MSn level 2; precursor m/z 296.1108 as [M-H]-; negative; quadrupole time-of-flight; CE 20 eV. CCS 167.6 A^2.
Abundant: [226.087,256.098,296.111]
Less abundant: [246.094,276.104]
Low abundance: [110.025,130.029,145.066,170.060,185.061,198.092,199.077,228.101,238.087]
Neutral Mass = 297.1176
Precursor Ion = C15H16F2NO3-
Fragments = 276.104 C15H15FNO3-, 256.098 C15H14NO3-, 246.094 C14H13FNO2-, 226.087 C14H12NO2-, 170.060 C11H8NO-
Neutral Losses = FH (hydrogen fluoride) to 276.104
Formula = C15H17F2NO3
Rdbe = 7
Groups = amide, alcohol, benzene ring, furan
Smiles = CCc1ccc2occ(C(=O)NC(CCO)C(F)F)c2c1
